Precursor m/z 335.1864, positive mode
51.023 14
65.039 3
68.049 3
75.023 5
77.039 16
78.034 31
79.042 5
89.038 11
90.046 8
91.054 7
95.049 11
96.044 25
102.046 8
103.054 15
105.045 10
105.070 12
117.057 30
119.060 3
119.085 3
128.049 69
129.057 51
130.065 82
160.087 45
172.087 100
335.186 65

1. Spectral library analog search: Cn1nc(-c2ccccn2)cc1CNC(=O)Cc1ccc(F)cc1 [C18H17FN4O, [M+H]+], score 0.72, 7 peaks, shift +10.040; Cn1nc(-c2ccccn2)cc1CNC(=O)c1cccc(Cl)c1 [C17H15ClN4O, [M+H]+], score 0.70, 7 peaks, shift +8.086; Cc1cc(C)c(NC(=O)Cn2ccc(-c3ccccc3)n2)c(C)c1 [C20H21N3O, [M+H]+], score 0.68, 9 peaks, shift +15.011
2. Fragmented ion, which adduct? [M+H]+
3. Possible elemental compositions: C10H20F2N10O (+0.5 ppm), C20H22N4O (-0.7 ppm), C12H24ClFN8 (-1.6 ppm); 17 CHNOPSFCl formulas within 5 ppm
4. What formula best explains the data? C20H22N4O
5. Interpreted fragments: 172.087 C10H10N3+; 130.065 C9H8N+; 128.049 C9H6N+
6. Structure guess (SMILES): c1cccnc1-c1cc(CNC(=O)C(CC)c2ccccc2)n(C)n1
7. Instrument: Orbitrap ID-X, MSn scans merged into one pseudo-MS2
8. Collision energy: merged NCE 20/40/45/60
